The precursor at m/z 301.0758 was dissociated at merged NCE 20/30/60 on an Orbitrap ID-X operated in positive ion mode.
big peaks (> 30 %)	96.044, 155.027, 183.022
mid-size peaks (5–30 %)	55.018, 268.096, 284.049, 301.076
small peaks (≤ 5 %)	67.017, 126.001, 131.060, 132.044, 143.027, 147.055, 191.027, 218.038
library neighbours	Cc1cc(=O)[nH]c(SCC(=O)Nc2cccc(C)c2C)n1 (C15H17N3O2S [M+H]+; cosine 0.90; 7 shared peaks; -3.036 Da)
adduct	[M+H]+
neutral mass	300.0681
candidate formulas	C14H12N4O2S (+1.4 ppm), C9H16O11 (-2.5 ppm), C11H19ClFO4P (-2.8 ppm), C12H14FN2O4P (+3.3 ppm); 25 CHNOPSFCl formulas within 5 ppm
formula	C14H12N4O2S
smiles	Cc1cc(=O)nc(SCC(=O)Nc2ccccc2C#N)[nH]1
